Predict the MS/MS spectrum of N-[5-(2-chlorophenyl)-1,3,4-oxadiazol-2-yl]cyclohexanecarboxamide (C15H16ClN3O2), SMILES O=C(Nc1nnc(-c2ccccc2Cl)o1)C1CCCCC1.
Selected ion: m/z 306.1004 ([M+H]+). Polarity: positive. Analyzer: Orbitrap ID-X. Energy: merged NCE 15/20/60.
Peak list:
55.054 27 C4H7+
83.085 33 C6H11+
118.052 6 C7H6N2+
126.010 7
153.021 22 C7H6ClN2+
179.001 18 C8H4ClN2O+
196.027 100 C8H7ClN3O+
306.100 14 C15H17ClN3O2+
